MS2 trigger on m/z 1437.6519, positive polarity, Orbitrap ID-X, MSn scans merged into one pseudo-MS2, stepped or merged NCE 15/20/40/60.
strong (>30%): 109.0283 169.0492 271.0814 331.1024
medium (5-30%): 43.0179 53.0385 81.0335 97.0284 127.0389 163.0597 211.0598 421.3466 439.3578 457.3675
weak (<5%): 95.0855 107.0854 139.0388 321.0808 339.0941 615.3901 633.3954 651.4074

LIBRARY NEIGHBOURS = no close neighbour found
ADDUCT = [M+H]+
FORMULA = C67H104O33
RDBE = 16
NP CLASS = Terpenoids > Triterpenoids > Oleanane triterpenoids
SMILES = CC(=O)OCC1OC(OC2C(O)COC(OC3C(O)C(C)(C)CC4C5=CCC6C7(C)CCC(OC8OC(C(=O)O)C(O)C(O)C8OC8OC(CO)C(O)C(O)C8OC8OC(CO)C(O)C(O)C8O)C(C)(CO)C7CCC6(C)C5(C)CCC43C)C2O)C(OC(C)=O)C(OC(C)=O)C1OC(C)=O
NAME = soyasaponin Ab
MAIN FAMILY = Fabaceae
